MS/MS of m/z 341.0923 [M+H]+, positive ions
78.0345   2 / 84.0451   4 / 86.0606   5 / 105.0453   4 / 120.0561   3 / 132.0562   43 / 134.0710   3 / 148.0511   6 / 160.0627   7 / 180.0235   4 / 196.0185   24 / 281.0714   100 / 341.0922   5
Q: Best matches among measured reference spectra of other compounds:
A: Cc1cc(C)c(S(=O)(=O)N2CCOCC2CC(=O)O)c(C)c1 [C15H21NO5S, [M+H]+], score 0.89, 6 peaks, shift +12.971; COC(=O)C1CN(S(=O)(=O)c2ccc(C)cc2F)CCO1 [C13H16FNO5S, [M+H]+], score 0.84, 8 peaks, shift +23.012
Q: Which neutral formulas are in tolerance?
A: C13H16N4O5S (+2.6 ppm), C9H15F2N6O4P (-3.0 ppm), C12H17N6O2PS (-6.2 ppm), C12H20O9S (+6.5 ppm); 100 CHNOPSFCl formulas within 10 ppm
Q: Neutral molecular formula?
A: C13H16N4O5S
Q: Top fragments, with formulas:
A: 281.0714 C11H13N4O3S+, 196.0185 C7H6N3O2S+, 180.0235 C7H6N3OS+, 132.0562 C7H6N3+, 86.0606 C4H8NO+
Q: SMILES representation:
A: C1CN(S(=O)(=O)c2cnc3c(cnn3C)c2)C(CC(=O)O)CO1
Q: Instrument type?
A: Bruker timsTOF Pro 2
Q: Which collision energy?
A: 20/40/60 eV combined
Q: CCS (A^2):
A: 172.4
